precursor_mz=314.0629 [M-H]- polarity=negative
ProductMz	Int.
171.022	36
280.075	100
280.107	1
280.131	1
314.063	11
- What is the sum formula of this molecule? C12H17N3O3S2
- Precursor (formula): C12H16N3O3S2-
- Annotation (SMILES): NS(=O)(=O)c1ccc(NC(=S)NCC2CCCO2)cc1
- Instrument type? Orbitrap ID-X
- Energy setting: NCE 20
